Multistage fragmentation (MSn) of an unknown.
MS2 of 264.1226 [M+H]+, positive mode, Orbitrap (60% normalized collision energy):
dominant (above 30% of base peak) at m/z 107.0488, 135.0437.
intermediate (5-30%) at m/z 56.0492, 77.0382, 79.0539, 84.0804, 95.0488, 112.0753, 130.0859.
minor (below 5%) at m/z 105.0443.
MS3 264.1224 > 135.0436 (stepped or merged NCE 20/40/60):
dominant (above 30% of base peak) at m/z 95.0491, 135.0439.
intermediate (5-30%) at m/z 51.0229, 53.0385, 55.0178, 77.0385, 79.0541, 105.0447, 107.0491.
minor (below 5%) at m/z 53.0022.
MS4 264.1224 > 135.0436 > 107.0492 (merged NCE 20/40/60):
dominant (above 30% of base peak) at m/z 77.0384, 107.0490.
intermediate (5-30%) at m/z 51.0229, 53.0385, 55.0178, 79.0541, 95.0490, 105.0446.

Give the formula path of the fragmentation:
C14H18NO4+ -(C6H11NO2)-> C8H7O2+ -(CO)-> C7H7O+
{"formula": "C14H17NO4", "name": "1-(2-hydroxy-5-methylbenzoyl)piperidine-4-carboxylic acid", "smiles": "Cc1ccc(O)c(C(=O)N2CCC(C(=O)O)CC2)c1"}
